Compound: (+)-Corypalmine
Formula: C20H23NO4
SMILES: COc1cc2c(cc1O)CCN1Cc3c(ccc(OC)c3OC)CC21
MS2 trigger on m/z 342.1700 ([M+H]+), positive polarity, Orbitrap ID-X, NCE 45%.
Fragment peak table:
# ABUNDANT (>30%)
178.086
# LESS ABUNDANT (5-30%)
151.075
# LOW ABUNDANCE (<5%)
119.049, 150.067, 163.063, 165.091, 176.071
